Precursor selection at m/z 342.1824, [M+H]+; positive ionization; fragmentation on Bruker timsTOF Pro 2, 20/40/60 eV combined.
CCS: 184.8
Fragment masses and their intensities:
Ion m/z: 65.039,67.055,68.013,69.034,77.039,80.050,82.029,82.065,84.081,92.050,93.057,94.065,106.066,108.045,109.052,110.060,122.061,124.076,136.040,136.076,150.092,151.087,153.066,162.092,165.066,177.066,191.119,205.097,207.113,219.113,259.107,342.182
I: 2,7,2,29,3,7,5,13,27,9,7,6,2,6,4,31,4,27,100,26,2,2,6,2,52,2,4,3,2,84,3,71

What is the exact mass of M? 341.1739. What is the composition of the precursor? C19H24N3O3+. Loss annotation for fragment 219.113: C7H9NO. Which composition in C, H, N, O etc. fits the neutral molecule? C19H23N3O3. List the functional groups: amide, methoxy, aniline nitrogen, benzene ring, piperidine. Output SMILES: COc1cccc(NC2CCN(C(=O)c3cc(C4CC4)on3)CC2)c1. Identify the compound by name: 1-(5-cyclopropyl-1,2-oxazole-3-carbonyl)-N-(3-methoxyphenyl)piperidin-4-amine.
